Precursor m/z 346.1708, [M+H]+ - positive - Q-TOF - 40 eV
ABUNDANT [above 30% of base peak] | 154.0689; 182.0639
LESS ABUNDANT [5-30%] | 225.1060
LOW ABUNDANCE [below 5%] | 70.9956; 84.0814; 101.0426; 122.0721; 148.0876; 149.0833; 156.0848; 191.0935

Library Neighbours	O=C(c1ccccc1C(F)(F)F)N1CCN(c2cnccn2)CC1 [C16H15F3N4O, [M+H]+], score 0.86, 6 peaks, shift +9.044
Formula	C17H23N5OS
Smiles	CCCCc1nc(C)c(C(=O)N2CCN(c3ncccn3)CC2)s1
